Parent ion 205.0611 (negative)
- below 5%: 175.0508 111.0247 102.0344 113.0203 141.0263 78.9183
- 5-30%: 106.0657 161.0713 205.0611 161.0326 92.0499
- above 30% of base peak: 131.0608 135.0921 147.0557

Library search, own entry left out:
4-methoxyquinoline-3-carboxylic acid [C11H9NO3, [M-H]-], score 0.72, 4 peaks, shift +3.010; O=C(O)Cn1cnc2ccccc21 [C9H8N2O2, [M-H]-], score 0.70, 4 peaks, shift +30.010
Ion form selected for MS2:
[M-H]-
So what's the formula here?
C10H10N2O3
Can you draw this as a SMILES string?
Cn1c(=O)n(CC(=O)O)c2ccccc21
Which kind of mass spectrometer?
Orbitrap ID-X
Energy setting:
NCE 30%
